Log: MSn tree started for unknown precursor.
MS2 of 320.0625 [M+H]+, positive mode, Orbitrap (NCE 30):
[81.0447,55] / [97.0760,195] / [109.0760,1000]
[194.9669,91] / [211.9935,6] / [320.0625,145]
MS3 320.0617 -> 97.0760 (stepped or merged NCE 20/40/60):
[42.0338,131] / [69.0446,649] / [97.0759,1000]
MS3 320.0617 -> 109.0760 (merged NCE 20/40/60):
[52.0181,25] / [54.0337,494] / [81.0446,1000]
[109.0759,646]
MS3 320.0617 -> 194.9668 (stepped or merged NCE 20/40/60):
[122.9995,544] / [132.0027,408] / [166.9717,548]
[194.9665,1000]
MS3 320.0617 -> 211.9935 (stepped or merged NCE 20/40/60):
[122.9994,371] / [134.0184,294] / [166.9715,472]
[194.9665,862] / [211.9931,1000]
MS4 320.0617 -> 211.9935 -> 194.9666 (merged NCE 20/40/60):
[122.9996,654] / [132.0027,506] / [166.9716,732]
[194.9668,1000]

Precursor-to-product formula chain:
C15H15ClN3OS+ -(C10H6ClNOS)-> C5H9N2+
C15H15ClN3OS+ -(C9H6ClNOS)-> C6H9N2+
C15H15ClN3OS+ -(C6H11N3)-> C9H4ClOS+
C15H15ClN3OS+ -(C6H8N2)-> C9H7ClNOS+ -(H3N)-> C9H4ClOS+
{"formula": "C15H14ClN3OS", "smiles": "CCn1cc(CNC(=O)c2sc3ccccc3c2Cl)cn1"}
